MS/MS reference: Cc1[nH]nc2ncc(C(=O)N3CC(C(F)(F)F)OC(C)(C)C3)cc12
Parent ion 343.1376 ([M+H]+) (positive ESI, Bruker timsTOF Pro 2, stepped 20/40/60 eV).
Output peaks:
high (30-100%): 343.1387 [C15H18F3N4O2+], 162.0671 | mid (5-30%): 134.0717 [C7H8N3+], 132.0560 [C7H6N3+] | low (0-5%): 160.0516, 106.0657, 105.0468, 77.0393
